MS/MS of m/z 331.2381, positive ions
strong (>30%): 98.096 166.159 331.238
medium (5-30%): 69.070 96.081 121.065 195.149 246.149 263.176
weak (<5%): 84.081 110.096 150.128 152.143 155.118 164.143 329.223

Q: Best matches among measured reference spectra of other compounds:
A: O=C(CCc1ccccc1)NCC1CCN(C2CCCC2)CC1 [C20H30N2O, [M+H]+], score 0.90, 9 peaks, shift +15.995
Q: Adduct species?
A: [M+H]+
Q: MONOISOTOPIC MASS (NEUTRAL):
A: 330.2307
Q: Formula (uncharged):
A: C20H30N2O2
Q: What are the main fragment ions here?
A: 263.176 C15H23N2O2+; 246.149 C15H20NO2+; 166.159 C11H20N+; 98.096 C6H12N+; 96.081 C6H10N+
Q: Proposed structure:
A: Cc1cccc(OCC(=O)NCC2CCN(C3CCCC3)CC2)c1
Q: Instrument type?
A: Orbitrap ID-X
Q: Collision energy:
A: NCE 45%
